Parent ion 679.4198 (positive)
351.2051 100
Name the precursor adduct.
[2M+Na]+
Neutral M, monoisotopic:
328.2151
Based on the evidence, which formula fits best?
C20H28N2O2
What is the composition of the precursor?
C40H56N4NaO4+
Fragmentation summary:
351.2051 C20H28N2NaO2+
What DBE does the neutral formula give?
8
MS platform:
Bruker timsTOF Pro 2
Energy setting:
40 eV
CCS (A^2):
261.4
